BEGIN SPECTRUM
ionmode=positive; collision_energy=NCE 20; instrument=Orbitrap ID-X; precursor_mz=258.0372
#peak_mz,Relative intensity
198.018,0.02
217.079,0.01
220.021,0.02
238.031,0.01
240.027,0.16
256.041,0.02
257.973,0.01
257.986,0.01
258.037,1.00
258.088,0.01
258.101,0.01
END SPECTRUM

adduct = [M+H]+
neutral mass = 257.0300
neutral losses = H2O (water) to 240.027
formula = C11H6F3NO3
rdbe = 8
groups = carboxylic acid, benzene ring, pyridine, trifluoromethyl
smiles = O=C(O)c1c[nH]c2c(C(F)(F)F)cccc2c1=O
